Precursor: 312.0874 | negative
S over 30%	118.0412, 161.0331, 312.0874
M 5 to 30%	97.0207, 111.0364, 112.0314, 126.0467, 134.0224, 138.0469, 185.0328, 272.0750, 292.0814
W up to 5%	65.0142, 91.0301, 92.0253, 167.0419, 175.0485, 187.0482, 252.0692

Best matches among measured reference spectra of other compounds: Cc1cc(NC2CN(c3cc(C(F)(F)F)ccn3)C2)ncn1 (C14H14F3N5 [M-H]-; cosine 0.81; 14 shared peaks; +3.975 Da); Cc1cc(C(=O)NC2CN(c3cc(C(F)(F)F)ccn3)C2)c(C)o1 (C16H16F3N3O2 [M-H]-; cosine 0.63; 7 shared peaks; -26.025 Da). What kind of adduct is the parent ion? [M-H]-. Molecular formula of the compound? C13H11F4N5. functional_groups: pyridine, pyrimidine, trifluoromethyl, aryl fluoride. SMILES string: Fc1cncnc1NC1CN(c2cc(C(F)(F)F)ccn2)C1. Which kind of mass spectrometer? Orbitrap ID-X. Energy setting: merged NCE 20/60.
